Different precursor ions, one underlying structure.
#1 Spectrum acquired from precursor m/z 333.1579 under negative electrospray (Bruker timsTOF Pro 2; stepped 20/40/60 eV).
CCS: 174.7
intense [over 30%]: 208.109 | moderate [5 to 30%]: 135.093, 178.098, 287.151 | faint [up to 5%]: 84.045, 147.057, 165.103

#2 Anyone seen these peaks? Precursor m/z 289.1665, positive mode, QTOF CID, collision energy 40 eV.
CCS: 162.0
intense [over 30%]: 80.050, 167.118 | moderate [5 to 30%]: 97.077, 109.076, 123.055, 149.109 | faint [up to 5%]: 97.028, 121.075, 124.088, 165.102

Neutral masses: 288.1597 from 333.1579 as [M+HCOO]-, 288.1592 from 289.1665 as [M+H]+.
FORMULA	C15H20N4O2
FRAGMENTS	from the [M+HCOO]- precursor, 287.151 C15H19N4O2-, 208.109 C10H14N3O2-, 178.098 C9H12N3O-, 147.057 C8H7N2O-, 135.093 C8H11N2-
SMILES	Cc1c(C2OCCC2C(=O)NCc2ccc[nH]2)cnn1C
